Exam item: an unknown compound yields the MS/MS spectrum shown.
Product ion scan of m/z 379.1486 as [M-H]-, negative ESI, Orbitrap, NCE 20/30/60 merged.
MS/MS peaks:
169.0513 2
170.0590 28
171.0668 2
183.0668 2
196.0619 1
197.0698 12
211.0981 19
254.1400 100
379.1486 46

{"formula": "C17H19F3N6O", "smiles": "CCC1CN(C(=O)NCC(F)(F)F)CC1c1cnc2cnc3[nH]ccc3n12", "name": "Upadacitinib"}
